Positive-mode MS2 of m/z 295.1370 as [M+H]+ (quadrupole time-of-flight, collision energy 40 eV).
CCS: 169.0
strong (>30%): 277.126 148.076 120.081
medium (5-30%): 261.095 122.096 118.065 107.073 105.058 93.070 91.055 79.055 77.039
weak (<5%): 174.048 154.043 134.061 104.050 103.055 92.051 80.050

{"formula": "C14H16F2N4O", "smiles": "CN(C)c1cccc(C(=O)Nc2ccn(CC(F)F)n2)c1"}
